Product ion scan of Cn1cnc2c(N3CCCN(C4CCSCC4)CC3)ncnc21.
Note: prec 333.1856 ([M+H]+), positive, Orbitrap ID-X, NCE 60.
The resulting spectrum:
MAJOR (above 30% of base peak): [91.054 [C7H7+], 98.096 [C6H12N+], 101.041 [C5H9S+], 162.077 [C7H8N5+], 190.108 [C9H12N5+]]
MODERATE (5-30%): [56.049 [C3H6N+], 58.995 [C2H3S+], 67.054 [C5H7+], 150.077 [C6H8N5+], 156.084 [C8H14NS+], 176.093 [C8H10N5+], 178.108 [C8H12N5+]]
